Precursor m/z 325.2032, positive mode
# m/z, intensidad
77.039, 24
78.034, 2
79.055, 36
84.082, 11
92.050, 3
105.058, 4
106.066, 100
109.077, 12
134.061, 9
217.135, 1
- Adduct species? [M+H]+
- Enter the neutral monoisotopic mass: 324.1950
- Formulas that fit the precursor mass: C16H25FN4O2 (-0.7 ppm), C19H24N4O (+2.8 ppm), C17H34Cl2O (-8.5 ppm); 23 CHNOPSFCl formulas within 10 ppm
- What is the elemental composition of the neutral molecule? C19H24N4O
- Substructures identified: amide; pyridine; pyrrolidine
- Structural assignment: Cc1cccc(NCC2CCCN2C(=O)c2cc[nH]c2C2CC2)n1
- Which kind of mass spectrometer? Bruker timsTOF Pro 2
- CE: 60 eV
- Collision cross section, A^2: 177.8
